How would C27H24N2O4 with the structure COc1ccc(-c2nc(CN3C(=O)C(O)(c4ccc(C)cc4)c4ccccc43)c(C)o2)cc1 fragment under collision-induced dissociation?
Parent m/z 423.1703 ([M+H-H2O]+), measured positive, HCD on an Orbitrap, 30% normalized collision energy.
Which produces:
135.044 88 C8H7O2+
202.086 999 C12H12NO2+
222.092 155 C15H12NO+
395.176 57 C26H23N2O2+
